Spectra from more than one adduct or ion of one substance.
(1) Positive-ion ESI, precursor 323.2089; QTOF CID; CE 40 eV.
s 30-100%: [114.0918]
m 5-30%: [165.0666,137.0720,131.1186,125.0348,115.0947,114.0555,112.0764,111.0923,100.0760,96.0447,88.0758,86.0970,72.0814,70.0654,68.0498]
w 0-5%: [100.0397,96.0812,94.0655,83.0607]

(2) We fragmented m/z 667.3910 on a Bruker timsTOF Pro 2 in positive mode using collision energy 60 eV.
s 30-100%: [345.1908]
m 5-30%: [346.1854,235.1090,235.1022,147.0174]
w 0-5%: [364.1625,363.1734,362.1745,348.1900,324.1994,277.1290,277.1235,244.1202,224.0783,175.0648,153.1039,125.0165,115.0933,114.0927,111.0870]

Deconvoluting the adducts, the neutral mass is 322.2016 from 323.2089 as [M+H]+; 322.2009 from 667.3910 as [2M+Na]+.
1. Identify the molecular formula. C16H26N4O3
2. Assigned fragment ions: from the [M+H]+ precursor, 165.0666 C8H9N2O2+; 125.0348 C5H5N2O2+; 114.0918 C6H12NO+; 112.0764 C6H10NO+; 100.0760 C5H10NO+
3. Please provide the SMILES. CN1CCOC(CNC(=O)CCc2nc(C3CCCC3)no2)C1
